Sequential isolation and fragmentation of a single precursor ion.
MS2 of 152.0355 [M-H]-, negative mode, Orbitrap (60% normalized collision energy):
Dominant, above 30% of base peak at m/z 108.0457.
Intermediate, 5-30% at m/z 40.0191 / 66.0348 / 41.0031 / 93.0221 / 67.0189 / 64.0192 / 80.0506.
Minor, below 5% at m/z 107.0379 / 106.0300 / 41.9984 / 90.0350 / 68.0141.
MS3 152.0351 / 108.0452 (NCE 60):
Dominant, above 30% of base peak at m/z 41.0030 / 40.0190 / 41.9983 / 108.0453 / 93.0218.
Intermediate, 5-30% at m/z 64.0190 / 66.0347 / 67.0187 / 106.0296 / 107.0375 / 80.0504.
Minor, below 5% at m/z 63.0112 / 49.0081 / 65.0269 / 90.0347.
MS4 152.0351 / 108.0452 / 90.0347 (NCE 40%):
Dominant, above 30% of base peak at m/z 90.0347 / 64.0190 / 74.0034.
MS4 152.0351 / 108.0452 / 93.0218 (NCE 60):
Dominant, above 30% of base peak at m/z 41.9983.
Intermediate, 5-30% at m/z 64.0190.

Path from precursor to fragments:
C7H6NO3-, minus CO2 gives C6H6NO-, minus H2O gives C6H4N-
C7H6NO3-, minus CO2 gives C6H6NO-, minus CH3 gives C5H3NO-
Q: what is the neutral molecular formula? C7H7NO3
Structure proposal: Cc1cc(C(=O)O)[nH]c(=O)c1
